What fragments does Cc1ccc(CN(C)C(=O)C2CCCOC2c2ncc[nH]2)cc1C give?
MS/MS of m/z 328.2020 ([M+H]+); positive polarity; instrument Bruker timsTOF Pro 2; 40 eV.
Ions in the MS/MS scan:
# Tall
119.0861
# Medium
91.0548, 133.0766, 179.0822
# Short
111.0445, 117.0705, 151.0507, 161.0717
